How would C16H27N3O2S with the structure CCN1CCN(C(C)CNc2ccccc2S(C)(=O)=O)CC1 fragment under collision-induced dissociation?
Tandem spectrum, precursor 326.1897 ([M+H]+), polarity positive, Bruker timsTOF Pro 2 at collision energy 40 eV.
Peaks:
ions <- data.frame(mz_values = c(155.1548, 98.0965, 84.0809, 212.0739, 133.0888, 126.1156, 132.0814, 140.1309, 112.0999, 118.0651, 115.1234, 92.0496),
  intensity_values = c(999, 826, 698, 545, 426, 200, 183, 174, 150, 135, 117, 98),
  ann = c("C9H19N2+", "C6H12N+", "C5H10N+", "C10H14NO2S+", "C9H11N+", "C7H14N2+", "C9H10N+", "C8H16N2+", "C6H12N2+", NA, "C6H15N2+", "C6H6N+"))
Ion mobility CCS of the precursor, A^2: 171.5
